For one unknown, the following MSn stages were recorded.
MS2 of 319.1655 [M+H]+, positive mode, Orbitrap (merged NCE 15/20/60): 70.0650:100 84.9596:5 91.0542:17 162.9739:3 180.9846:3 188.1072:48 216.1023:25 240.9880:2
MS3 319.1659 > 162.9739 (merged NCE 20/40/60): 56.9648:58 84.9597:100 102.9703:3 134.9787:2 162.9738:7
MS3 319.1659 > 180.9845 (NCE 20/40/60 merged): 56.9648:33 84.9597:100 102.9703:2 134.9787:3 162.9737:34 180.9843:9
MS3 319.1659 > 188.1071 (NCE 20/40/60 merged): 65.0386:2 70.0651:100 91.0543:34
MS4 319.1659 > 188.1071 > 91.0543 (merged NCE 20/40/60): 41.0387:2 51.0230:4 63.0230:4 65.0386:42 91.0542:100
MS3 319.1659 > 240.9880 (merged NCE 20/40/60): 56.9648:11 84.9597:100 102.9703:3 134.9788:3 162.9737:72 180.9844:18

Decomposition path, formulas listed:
C17H23N2O4+ -(C5H9NO3)-> C12H14NO+ -(C5H7NO)-> C7H7+
{"formula": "C17H22N2O4", "smiles": "CCOC(=O)CNC(=O)C1CCCN1C(=O)Cc1ccccc1", "name": "Noopept"}
